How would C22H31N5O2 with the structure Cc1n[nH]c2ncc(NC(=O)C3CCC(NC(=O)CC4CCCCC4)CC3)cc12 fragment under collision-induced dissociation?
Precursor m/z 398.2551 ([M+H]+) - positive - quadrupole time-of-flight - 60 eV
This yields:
above 30% of base peak: 126.0922 [C7H12NO+] 147.0674 [C7H7N4+] 149.0831 [C7H9N4+] | 5-30%: 81.0711 [C6H9+] 83.0866 [C6H11+] 108.0565 120.0563 [C6H6N3+] 121.0767 [C7H9N2+] 175.0624 [C8H7N4O+] 203.0942 [C10H11N4O+] 256.1562 [C14H18N5+] 257.1406 [C14H17N4O+]
Collision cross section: 206.2
